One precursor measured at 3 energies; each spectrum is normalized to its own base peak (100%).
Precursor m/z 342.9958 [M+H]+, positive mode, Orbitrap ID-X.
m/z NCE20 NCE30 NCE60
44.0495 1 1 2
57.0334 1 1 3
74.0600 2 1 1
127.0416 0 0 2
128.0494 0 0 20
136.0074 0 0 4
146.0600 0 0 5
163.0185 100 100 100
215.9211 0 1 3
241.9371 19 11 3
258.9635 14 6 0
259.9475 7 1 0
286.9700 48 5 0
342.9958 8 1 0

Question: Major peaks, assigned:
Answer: 286.9700 C9H9BrClN4+
Question: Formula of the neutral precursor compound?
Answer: C12H12BrClN4O
Question: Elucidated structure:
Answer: CCC(=O)NCc1cn(-c2ccc(Br)cc2Cl)nn1
